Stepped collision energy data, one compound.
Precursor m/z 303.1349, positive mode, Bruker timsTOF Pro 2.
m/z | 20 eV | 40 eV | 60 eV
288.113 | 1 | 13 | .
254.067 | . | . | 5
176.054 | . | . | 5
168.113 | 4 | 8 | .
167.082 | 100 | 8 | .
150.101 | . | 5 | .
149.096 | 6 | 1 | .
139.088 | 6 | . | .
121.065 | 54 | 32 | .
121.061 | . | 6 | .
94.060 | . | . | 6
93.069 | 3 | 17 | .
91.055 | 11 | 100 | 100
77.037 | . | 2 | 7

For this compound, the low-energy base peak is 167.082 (C8H11N2O2+) and the high-energy base peak is 91.055 (C7H7+).
Note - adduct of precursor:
[M+H]+
Can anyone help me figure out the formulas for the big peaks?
288.113 C15H16N2O4+, 167.082 C8H11N2O2+, 121.065 C8H9O+, 93.069 C7H9+, 91.055 C7H7+
Which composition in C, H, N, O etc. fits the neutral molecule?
C16H18N2O4
Inferred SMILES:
Cc1cccc(OCC(=O)N(C2CC2)C2CC(=O)NC2=O)c1
